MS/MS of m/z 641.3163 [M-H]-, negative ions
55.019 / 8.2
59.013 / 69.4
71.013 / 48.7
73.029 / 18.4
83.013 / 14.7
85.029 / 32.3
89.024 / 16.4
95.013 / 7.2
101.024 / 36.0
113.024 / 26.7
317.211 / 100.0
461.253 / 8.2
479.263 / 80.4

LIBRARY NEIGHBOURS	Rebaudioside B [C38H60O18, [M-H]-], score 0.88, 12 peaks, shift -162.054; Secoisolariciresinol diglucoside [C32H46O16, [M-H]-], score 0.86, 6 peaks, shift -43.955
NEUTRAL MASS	642.3251
FORMULA	C32H50O13
CLASS	Terpene glycosides
GROUPS	carboxylic acid; alcohol; glycoside
SMILES	OC1C(CO)OC(OC2C(OC34CCC5C(CCC6C(C)(C(=O)O)CCCC56C)(CC3=C)C4)OC(CO)C(O)C2O)C(O)C1O
NAME	Steviolbioside
INSTRUMENT	Orbitrap ID-X
COLLISION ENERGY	NCE 60%
